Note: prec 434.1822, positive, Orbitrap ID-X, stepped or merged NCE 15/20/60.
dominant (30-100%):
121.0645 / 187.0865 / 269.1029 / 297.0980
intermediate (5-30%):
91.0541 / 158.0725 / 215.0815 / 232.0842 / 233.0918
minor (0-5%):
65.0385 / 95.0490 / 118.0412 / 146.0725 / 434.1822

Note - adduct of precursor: [M+H]+. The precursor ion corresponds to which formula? C23H24N5O4+. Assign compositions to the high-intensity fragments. 297.0980 C15H13N4O3+, 269.1029 C14H13N4O2+, 121.0645 C8H9O+, 118.0412 C8H6O+, 95.0490 C6H7O+, 91.0541 C7H7+. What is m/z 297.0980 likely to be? C15H13N4O3+. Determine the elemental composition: C23H23N5O4. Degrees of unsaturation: 15. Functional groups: amide, methoxy, benzene ring, pyrazole. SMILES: CCOc1ccc(-c2cc3c(=O)n(CC(=O)NCc4cccc(OC)c4)ncn3n2)cc1.
